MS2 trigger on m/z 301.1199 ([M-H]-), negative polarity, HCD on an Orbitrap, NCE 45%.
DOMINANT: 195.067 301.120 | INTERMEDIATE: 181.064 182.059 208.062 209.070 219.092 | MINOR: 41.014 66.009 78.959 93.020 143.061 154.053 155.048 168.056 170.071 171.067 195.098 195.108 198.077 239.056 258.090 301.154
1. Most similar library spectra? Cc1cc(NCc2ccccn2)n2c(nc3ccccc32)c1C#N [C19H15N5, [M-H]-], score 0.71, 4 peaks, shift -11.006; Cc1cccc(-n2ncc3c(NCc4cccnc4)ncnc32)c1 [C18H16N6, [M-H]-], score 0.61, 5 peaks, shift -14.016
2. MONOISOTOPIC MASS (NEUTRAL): 302.1280
3. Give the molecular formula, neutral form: C17H14N6
4. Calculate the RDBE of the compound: 14
5. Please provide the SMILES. c1ccc(-c2cc(NCc3cccnc3)n3ncnc3n2)cc1
